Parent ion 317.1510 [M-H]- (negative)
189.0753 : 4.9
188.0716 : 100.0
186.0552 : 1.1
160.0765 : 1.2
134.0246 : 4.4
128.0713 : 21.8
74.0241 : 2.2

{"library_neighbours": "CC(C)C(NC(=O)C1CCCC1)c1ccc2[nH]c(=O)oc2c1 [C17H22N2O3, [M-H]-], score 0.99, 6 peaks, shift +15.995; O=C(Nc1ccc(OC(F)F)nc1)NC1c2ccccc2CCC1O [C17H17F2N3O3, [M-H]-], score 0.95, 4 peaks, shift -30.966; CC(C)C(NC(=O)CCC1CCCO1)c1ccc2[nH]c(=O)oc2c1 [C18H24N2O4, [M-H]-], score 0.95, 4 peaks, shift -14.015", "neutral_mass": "318.1580", "candidate_formulas": "C9H24ClFN6O3 (+0.1 ppm), C17H22N2O4 (+1.0 ppm), C10H22N8O2S (-1.2 ppm), C12H25F3N2O2S (-1.9 ppm), C15H21F3N2O2 (+8.7 ppm); 33 CHNOPSFCl formulas within 10 ppm", "formula": "C17H22N2O4", "smiles": "CC(C)C(NC(=O)COCC1CC1)c1ccc2[nH]c(=O)oc2c1", "instrument": "Bruker timsTOF Pro 2", "collision_energy": "40 eV", "ccs": "263.5"}
